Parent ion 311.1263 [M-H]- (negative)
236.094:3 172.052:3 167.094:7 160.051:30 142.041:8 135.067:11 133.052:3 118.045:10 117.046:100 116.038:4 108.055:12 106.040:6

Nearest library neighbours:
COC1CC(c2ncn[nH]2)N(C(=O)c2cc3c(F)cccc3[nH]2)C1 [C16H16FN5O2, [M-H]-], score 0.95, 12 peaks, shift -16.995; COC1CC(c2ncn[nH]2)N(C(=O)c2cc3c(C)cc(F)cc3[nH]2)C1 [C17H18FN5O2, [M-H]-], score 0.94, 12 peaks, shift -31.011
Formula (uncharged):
C15H16N6O2
Proposed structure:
COC1CC(c2ncn[nH]2)N(C(=O)c2cc3cnccc3[nH]2)C1
MS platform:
Bruker timsTOF Pro 2
Energy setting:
40 eV
Collision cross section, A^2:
182.9
